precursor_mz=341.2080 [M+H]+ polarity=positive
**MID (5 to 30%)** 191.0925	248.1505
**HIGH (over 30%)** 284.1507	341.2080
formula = C18H24N6O
smiles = Cc1nc(N2CCN(C)CC2)nc(C)c1NC(=O)Nc1ccccc1
instrument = Orbitrap ID-X
collision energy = NCE 20
